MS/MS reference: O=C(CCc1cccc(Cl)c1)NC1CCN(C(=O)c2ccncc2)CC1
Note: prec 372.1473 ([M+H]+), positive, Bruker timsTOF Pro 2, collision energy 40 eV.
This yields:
m/z,norm. int.,ion
80.050,25,C5H6N+
106.029,75,C6H4NO+
125.016,10,C7H6Cl+
135.056,35,C7H7N2O+
139.031,43,C8H8Cl+
189.103,100,C11H13N2O+
206.129,28,C11H16N3O+
CCS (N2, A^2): 186.4
